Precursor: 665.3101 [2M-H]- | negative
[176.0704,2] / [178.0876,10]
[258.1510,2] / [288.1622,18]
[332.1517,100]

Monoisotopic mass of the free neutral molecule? 333.1576. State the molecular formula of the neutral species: C18H23NO5. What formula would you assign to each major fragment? 332.1517 C18H22NO5-, 288.1622 C17H22NO3-, 178.0876 C10H12NO2-. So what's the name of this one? (3aS,7aS)-2-(4-methoxy-3,5-dimethylbenzoyl)-octahydropyrano[3,4-c]pyrrole-7a-carboxylic acid. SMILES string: COc1c(C)cc(C(=O)N2CC3COCCC3(C(=O)O)C2)cc1C. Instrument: Bruker timsTOF Pro 2. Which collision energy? 20/40/60 eV combined. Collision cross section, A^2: 246.2.
